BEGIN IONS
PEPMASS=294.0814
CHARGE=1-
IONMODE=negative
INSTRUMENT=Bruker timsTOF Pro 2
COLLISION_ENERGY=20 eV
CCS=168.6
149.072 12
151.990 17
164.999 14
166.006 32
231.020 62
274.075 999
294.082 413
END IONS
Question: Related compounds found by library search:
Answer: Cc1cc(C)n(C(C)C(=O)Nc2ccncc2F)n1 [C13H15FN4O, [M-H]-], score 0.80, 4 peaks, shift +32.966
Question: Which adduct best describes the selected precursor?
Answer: [M-H]-
Question: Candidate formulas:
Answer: C14H15ClFN3O (-0.3 ppm), C12H14FN5OS (-5.5 ppm), C12H20ClFNO2P (-5.9 ppm), C11H15F2NO6 (+6.5 ppm); 35 CHNOPSFCl formulas within 10 ppm
Question: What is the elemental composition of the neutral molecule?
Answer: C14H15ClFN3O
Question: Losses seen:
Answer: FH (hydrogen fluoride) to 274.075
Question: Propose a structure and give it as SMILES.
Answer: CC(C)c1nccn1CC(=O)Nc1cc(Cl)ccc1F
Question: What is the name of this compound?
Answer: N-(5-chloro-2-fluorophenyl)-2-[2-(propan-2-yl)-1H-imidazol-1-yl]acetamide
